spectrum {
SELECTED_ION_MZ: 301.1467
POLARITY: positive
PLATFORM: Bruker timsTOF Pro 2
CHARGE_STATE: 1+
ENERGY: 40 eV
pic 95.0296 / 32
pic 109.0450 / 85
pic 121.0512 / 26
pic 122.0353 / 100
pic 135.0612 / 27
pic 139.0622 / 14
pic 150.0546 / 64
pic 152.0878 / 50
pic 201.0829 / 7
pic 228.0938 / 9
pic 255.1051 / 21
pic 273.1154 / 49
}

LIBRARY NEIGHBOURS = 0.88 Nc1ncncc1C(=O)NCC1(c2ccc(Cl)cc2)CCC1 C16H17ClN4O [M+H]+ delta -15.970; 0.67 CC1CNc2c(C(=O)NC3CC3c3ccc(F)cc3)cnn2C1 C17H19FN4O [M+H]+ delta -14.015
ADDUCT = [M+H]+
FORMULA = C16H17FN4O
PRECURSOR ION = C16H18FN4O+
DIAGNOSTIC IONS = 109.0450 = fluorobenzyl
RDBE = 10
GROUPS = amide; benzene ring; pyrimidine; aryl fluoride
NAME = 4-amino-N-{[1-(4-fluorophenyl)cyclobutyl]methyl}pyrimidine-5-carboxamide
SMILES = Nc1ncncc1C(=O)NCC1(c2ccc(F)cc2)CCC1
